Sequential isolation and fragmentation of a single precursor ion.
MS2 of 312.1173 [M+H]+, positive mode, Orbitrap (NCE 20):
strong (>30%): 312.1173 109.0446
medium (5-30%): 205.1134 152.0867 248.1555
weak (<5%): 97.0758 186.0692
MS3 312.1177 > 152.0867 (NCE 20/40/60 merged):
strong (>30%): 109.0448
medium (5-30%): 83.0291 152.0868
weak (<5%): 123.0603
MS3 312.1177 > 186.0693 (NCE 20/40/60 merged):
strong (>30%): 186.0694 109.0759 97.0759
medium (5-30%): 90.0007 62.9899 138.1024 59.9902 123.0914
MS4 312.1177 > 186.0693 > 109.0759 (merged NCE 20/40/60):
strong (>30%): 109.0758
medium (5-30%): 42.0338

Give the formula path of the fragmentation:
C14H19FN3O2S+ -(C7H7FO)-> C7H12N3OS+ -(CH3NOS)-> C6H9N2+
Formula	C14H18FN3O2S
Smiles	S(=O)(=O)(Cc1cccc(F)c1)NCCn1nc(C)cc1C
